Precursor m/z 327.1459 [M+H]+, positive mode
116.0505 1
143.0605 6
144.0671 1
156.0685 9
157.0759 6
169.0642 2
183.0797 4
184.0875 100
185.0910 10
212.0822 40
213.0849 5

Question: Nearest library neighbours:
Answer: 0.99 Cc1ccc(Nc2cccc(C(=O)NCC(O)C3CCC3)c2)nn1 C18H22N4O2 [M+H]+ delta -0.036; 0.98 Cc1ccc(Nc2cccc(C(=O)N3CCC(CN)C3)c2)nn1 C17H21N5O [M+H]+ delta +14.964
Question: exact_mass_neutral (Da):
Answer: 326.1379
Question: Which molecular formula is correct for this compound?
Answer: C17H18N4O3
Question: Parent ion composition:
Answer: C17H19N4O3+
Question: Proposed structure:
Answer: Cc1ccc(Nc2cccc(C(=O)N3CCC(C(=O)O)C3)c2)nn1
Question: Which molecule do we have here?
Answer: 1-{3-[(6-methylpyridazin-3-yl)amino]benzoyl}pyrrolidine-3-carboxylic acid
Question: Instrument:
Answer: Bruker timsTOF Pro 2
Question: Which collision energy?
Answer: 40 eV
Question: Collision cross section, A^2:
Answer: 176.8
